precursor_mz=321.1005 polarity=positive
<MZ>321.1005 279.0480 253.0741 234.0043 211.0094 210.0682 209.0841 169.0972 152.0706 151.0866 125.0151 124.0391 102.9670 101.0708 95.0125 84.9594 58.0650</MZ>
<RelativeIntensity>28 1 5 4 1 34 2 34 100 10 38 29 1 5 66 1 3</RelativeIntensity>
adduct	[M+H]+
formula	C16H17ClN2O3
fragments	210.0682 C11H13ClNO+, 169.0972 C8H13N2O2+, 152.0706 C8H10NO2+, 125.0151 C7H6Cl+, 95.0125 C5H3O2+
rdbe	9
smiles	O=C(Cc1ccc(Cl)cc1)NCCCNC(=O)c1ccco1
instrument	Orbitrap ID-X
collision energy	merged NCE 20/30/60
